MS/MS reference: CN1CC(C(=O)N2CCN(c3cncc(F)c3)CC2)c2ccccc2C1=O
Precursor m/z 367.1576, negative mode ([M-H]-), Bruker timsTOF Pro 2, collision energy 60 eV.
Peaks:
WEAK (up to 5%): 110.043 [C6H5FN-] 123.037 [C6H4FN2-] 130.066 [C9H8N-] | MEDIUM (5 to 30%): 101.040 [C8H5-] 103.055 [C8H7-] 111.036 [C5H4FN2-] 137.051 [C7H6FN2-] 158.063 186.055 [C11H8NO2-] | STRONG (over 30%): 96.025 [C5H3FN-] 125.052 [C6H6FN2-] 188.072 [C11H10NO2-]
Ion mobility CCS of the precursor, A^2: 191.3
